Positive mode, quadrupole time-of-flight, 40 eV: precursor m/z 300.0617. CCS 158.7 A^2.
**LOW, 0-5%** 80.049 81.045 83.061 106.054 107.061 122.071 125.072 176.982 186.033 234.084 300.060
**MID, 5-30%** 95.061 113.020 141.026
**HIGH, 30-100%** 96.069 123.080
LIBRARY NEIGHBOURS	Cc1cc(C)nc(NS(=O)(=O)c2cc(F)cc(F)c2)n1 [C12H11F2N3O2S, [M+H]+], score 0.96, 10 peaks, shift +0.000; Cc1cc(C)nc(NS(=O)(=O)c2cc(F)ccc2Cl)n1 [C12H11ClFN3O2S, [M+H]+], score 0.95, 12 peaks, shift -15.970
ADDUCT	[M+H]+
CANDIDATE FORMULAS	C12H11F2N3O2S (+1.4 ppm), C17H8F3NO (-4.6 ppm), C9H15FNO7P (-8.7 ppm), C10H10F5N3S (+9.6 ppm); 53 CHNOPSFCl formulas within 10 ppm
FORMULA	C12H11F2N3O2S
GROUPS	sulfonamide; benzene ring; pyrimidine; aryl fluoride
SMILES	c1ccc(S(=O)(=O)Nc2nc(C)cc(C)n2)c(F)c1F
NAME	N-(4,6-dimethylpyrimidin-2-yl)-2,3-difluorobenzene-1-sulfonamide
